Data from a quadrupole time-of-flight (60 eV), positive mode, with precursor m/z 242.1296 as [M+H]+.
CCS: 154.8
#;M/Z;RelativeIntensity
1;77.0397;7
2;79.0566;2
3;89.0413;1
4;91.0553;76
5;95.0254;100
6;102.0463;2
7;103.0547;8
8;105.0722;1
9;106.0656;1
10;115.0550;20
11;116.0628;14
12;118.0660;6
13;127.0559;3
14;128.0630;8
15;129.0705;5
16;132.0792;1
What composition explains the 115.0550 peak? C9H7+
Identify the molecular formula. C14H15N3O
What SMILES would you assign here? O=C(NCC1(c2ccccc2)CC1)c1cc[nH]n1
Putative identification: N-[(1-phenylcyclopropyl)methyl]-1H-pyrazole-3-carboxamide
